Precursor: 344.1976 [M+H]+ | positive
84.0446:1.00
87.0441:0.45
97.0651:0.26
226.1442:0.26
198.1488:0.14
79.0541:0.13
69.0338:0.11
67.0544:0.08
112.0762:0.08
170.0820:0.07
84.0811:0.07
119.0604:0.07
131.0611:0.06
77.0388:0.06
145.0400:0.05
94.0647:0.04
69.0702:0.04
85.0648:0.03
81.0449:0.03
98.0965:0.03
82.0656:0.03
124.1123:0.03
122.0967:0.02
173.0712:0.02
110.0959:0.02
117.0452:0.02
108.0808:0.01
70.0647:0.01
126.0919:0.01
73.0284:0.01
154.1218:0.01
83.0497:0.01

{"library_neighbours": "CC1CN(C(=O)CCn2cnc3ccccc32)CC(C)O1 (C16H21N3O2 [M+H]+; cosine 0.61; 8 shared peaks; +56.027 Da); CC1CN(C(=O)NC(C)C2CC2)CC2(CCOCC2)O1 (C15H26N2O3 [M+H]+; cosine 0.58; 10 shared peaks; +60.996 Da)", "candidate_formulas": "C19H25N3O3 (+2.1 ppm), C17H22FN7 (-5.1 ppm), C16H26F5NO (-9.1 ppm), C17H24F3N3O (+9.3 ppm); 40 CHNOPSFCl formulas within 10 ppm", "formula": "C19H25N3O3", "precursor_ion": "C19H26N3O3+", "fragments": "97.0651 C6H9O+, 87.0441 C4H7O2+, 84.0446 C4H6NO+", "smiles": "c1ccc2c(c1)ncn2CCC(=O)N1CC(C)OC2(CCOCC2)C1", "instrument": "Bruker timsTOF Pro 2", "collision_energy": "60 eV", "ccs": "186.7"}
